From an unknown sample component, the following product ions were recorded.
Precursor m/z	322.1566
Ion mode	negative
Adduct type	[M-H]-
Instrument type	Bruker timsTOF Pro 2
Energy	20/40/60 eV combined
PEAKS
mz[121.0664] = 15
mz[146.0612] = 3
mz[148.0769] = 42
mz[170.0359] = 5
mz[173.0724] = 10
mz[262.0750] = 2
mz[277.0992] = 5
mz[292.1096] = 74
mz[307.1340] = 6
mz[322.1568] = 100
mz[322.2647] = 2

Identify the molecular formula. C19H21N3O2. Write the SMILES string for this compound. COc1c(C)cc(CN(C)c2nc3ccccc3c(=O)[nH]2)cc1C. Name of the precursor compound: 2-{[(4-methoxy-3,5-dimethylphenyl)methyl](methyl)amino}-3,4-dihydroquinazolin-4-one.
